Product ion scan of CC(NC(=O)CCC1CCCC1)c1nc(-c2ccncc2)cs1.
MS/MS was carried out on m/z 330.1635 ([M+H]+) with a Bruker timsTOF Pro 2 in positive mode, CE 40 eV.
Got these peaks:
[163.0331,100] [C8H7N2S+] [330.1647,95] [C18H24N3OS+] [190.0476,30] [205.0672,15] [189.0488,12] [C10H9N2S+] [204.0597,5] [C10H10N3S+] [287.1223,4] [C16H19N2OS+] [119.0609,4] [136.0222,4] [172.0876,4] [104.0508,3] [176.0407,2] [C9H8N2S+]
